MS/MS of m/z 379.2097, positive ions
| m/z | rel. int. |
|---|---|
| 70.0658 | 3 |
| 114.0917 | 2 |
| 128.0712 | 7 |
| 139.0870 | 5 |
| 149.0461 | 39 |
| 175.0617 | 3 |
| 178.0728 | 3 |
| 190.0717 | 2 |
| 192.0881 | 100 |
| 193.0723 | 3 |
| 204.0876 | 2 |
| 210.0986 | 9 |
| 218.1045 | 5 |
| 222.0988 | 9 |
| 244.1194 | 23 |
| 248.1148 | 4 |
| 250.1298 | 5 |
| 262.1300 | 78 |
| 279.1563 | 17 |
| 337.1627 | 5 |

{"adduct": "[M+H]+", "candidate_formulas": "C17H26N6O4 (+2.3 ppm), C19H30ClF3N2 (-6.7 ppm), C13H28FN8O2P (-8.6 ppm), C16H31ClF4N2O (-9.7 ppm); 53 CHNOPSFCl formulas within 10 ppm", "formula": "C17H26N6O4", "smiles": "CC(C)OCC(=O)NCC1(C)CN(c2nc3c(cnn3C)c(=O)[nH]2)CCO1", "instrument": "Bruker timsTOF Pro 2", "collision_energy": "40 eV", "ccs": "195.5"}
